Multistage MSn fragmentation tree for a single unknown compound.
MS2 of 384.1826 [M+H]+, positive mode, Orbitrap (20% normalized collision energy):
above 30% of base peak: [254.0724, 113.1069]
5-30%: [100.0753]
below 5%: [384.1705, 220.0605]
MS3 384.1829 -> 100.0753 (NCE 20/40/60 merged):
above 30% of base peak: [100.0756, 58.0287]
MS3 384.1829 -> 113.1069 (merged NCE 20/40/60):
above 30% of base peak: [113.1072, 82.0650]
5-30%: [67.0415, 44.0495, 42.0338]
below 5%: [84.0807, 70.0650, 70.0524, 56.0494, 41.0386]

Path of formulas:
C20H23FN5O2+ -(C15H13FN4O)-> C5H10NO+
C20H23FN5O2+ -(C14H10FN3O2)-> C6H13N2+
1. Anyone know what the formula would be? C20H22FN5O2
2. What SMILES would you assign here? CNC(=O)CCCN(C)C(=O)c1cnn(-c2ccccc2F)c1-n1cccc1
